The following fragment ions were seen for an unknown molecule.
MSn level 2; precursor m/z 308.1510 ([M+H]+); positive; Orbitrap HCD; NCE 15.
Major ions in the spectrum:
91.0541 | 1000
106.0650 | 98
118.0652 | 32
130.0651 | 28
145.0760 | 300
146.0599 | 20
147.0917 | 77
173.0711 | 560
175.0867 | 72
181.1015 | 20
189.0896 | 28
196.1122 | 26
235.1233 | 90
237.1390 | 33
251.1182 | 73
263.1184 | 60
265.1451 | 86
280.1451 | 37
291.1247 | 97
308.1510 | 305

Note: [M+H]+ assumed; M = 308.1510 - 1.0073 = 307.1437 Da.
How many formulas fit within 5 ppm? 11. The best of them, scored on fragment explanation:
C17H17N5O +1.3 ppm, 100%
C14H18FN5O2 -2.4 ppm, 97%
C15H22N3O2P -4.0 ppm, 92%
Formula C17H17N5O matches the most product ion signal (+1.3 ppm, 12 rings plus double bonds).
Here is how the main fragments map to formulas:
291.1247 C17H15N4O+, loss of ammonia (H3N)
265.1451 C16H17N4+, loss of isocyanic acid (CHNO)
118.0652 C8H8N+, loss of C9H10N4O
106.0650 C7H8N+, loss of C10H10N4O
91.0541 C7H7+, loss of C10H11N5O; benzyl/tropylium
Rough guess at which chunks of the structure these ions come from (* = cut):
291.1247 *c1c(C(=O)NCc2ccccc2)nnn1Cc1ccccc1
106.0650 *NCc1ccccc1
Conclusion: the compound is Nc1c(C(=O)NCc2ccccc2)nnn1Cc1ccccc1, formula C17H17N5O.
